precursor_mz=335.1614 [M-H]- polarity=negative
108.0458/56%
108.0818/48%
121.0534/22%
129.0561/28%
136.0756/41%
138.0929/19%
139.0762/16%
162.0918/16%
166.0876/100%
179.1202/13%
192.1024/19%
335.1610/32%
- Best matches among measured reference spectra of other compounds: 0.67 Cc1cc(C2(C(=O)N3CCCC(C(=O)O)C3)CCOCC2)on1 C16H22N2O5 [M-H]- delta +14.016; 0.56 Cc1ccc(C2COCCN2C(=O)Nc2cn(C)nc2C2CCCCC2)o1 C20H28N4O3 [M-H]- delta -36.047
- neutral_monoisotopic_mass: 336.1685
- Predicted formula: C17H24N2O5
- Deduce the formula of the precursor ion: C17H23N2O5-
- Formula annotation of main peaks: 166.0876 C9H12NO2-, 136.0756 C8H10NO-, 121.0534 C7H7NO-, 108.0818 C7H10N-, 108.0458 C6H6NO-
- What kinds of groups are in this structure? carboxylic acid; amide; piperidine
- Connectivity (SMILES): Cc1cc(C2(C(=O)N3CCC(C(=O)O)C(C)C3)CCOCC2)on1
- Instrument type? Bruker timsTOF Pro 2
- Collision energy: 40 eV
- CCS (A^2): 194.0
